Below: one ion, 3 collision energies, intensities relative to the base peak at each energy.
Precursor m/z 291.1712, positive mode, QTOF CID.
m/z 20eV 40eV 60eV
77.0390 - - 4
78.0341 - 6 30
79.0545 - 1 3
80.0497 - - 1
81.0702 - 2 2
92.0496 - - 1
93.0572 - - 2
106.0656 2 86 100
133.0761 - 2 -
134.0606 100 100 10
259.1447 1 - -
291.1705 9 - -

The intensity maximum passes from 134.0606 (C8H8NO+) at low energy to 106.0656 (C7H8N+) at high energy.
Which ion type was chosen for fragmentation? [M+H]+. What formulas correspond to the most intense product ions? 134.0606 C8H8NO+; 106.0656 C7H8N+; 78.0341 C5H4N+. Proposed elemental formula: C16H22N2O3. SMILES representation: COC(=O)C1(NC(=O)CCc2ccccn2)CCCCC1.
